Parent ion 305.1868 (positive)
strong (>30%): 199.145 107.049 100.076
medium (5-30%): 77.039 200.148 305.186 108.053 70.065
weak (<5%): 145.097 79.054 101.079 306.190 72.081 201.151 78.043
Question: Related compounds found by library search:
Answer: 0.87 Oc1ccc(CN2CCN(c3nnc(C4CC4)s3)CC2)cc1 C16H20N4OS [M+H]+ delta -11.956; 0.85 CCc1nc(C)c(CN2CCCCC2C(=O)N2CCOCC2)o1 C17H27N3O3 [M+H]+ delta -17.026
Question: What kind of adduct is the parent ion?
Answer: [M+H]+
Question: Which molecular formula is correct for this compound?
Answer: C17H24N2O3
Question: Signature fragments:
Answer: 107.049 = hydroxybenzyl; 100.076 = methylene-morpholinium; 77.039 = phenyl
Question: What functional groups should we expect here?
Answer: amide, phenol, tertiary amine, benzene ring, morpholine
Question: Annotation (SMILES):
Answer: CN1CCOC(C(=O)N(Cc2ccc(O)cc2)CC2CC2)C1
Question: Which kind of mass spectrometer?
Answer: Bruker timsTOF Pro 2
Question: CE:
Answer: 20/40/60 eV combined
Question: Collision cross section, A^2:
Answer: 176.2
